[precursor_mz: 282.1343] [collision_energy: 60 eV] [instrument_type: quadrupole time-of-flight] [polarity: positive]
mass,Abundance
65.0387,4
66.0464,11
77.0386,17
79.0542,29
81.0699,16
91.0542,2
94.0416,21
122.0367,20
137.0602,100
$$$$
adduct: [M+H]+
neutral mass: 281.1263
precursor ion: C14H20NO5+
fragments: 137.0602 C8H9O2+, 122.0367 C7H6O2+, 94.0416 C6H6O+, 79.0542 C6H7+, 77.0386 C6H5+
formula: C14H19NO5
rdbe: 6
groups: carboxylic acid, amide, morpholine, furan
smiles: c1(C(=O)N2CCOC(CC(=O)O)C2)oc(CC)cc1C
